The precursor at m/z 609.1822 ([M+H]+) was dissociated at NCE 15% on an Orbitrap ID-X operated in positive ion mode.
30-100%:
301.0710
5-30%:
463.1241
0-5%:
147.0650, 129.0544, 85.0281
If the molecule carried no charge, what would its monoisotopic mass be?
608.1741
Neutral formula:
C28H32O15
Fragmentation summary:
463.1241 C22H23O11+, 301.0710 C16H13O6+, 129.0544 C6H9O3+, 85.0281 C4H5O2+
Loss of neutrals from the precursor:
C6H10O4 (an anhydro-deoxyhexose) to 463.1241
What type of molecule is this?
Flavonoids / Flavonoid glycosides
Natural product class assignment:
Shikimates and Phenylpropanoids; Flavonoids
Canonical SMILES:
COc1ccc(-c2oc3cc(OC4OC(C)C(O)C(O)C4O)cc(O)c3c(=O)c2OC2OC(CO)C(O)C(O)C2O)cc1
